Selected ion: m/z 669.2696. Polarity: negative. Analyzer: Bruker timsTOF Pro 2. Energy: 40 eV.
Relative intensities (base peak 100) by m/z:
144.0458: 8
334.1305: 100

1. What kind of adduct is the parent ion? [2M-H]-
2. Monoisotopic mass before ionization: 335.1382
3. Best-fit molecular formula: C18H17N5O2
4. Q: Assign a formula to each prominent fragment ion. 334.1305 C18H16N5O2-, 144.0458 C9H6NO-
5. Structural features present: tertiary amine, nitrile, benzene ring, morpholine, pyrazole, pyrimidine
6. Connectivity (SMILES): c1(C2CN(Cc3cc(=O)n4nccc4[nH]3)CCO2)ccc(C#N)cc1
